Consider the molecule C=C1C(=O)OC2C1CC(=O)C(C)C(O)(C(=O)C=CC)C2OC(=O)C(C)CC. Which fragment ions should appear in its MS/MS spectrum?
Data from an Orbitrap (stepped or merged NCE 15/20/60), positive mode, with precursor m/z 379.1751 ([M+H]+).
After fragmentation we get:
High (30-100%)	57.0697 [C4H9+]
Mid (5-30%)	69.0332 [C4H5O+]; 85.0645 [C5H9O+]; 221.0814 [C12H13O4+]; 231.1015 [C14H15O3+]; 259.0963 [C15H15O4+]; 277.1074 [C15H17O5+]; 295.1178 [C15H19O6+]; 379.1765 [C20H27O7+]
Low (0-5%)	41.0385 [C3H5+]; 79.0538 [C6H7+]; 81.0696 [C6H9+]; 205.0497 [C11H9O4+]; 213.0912 [C14H13O2+]; 217.0859 [C13H13O3+]
